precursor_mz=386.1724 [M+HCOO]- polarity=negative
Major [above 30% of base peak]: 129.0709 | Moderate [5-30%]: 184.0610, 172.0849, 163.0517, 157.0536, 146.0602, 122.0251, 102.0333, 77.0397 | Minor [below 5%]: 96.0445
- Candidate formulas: C19H23N3O3 (+0.7 ppm), C15H27F3NO2P (+3.1 ppm), C17H20FN7 (-6.5 ppm); 43 CHNOPSFCl formulas within 10 ppm
- Which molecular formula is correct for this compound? C19H23N3O3
- Which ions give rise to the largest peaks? 163.0517 C8H7N2O2-; 157.0536 C10H7NO-; 146.0602 C9H8NO-; 129.0709 C10H9-; 122.0251 C6H4NO2-; 102.0333 C7H4N-; 96.0445 C5H6NO-; 77.0397 C6H5-
- What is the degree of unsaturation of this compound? 10
- What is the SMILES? Cc1noc(C2CC2)c1NC(=O)NC(c1ccccc1)C1CCCO1
- MS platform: Bruker timsTOF Pro 2
- Energy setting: 60 eV
- CCS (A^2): 195.9
